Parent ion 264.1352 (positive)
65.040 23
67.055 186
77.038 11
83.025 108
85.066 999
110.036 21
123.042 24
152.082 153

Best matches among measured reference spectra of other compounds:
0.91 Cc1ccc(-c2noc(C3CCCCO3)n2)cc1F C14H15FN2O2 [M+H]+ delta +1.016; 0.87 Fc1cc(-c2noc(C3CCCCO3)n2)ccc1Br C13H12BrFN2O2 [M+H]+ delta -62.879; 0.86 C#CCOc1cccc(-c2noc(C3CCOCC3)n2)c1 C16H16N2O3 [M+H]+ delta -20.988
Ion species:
[M+H]+
Formula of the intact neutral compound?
C13H17N3O3
Elucidated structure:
CCCc1nc(-c2noc(C3CCCCO3)n2)co1
Which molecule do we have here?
5-(oxan-2-yl)-3-(2-propyl-1,3-oxazol-4-yl)-1,2,4-oxadiazole
MS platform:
Bruker timsTOF Pro 2
Energy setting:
40 eV
Collision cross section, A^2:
165.3
